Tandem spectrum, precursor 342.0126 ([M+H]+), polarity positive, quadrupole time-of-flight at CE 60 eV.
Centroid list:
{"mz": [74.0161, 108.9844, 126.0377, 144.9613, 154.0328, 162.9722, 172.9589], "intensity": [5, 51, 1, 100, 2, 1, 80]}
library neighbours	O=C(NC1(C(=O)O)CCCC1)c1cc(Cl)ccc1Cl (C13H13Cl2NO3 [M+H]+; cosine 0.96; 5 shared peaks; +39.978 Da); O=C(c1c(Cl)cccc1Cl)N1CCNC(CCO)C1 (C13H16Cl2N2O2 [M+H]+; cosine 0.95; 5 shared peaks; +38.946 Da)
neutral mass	341.0044
formula	C15H13Cl2NO2S
smiles	COc1cc(SC)ccc1NC(=O)c1c(Cl)cccc1Cl
name	2,6-dichloro-N-[2-methoxy-4-(methylsulfanyl)phenyl]benzamide
